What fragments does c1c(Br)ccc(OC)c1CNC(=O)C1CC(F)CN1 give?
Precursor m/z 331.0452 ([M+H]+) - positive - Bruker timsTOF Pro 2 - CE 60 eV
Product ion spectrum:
strong (>30%): 90.0471 168.9657
medium (5-30%): 88.0568 89.0393 92.0633
